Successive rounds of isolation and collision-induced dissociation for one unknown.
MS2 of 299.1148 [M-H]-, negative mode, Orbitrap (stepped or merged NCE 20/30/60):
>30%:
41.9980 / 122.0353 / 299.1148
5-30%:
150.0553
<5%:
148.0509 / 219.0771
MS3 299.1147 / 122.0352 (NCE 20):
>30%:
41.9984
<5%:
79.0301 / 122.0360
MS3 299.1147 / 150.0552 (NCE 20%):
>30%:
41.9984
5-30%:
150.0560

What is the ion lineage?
C15H15N4O3-, minus C10H11NO2 gives C5H4N3O-
C15H15N4O3-, minus C7H7N3O gives C8H8NO2-
{"formula": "C15H16N4O3", "smiles": "COc1cccc(C(=O)NCCNC(=O)c2cnccn2)c1"}
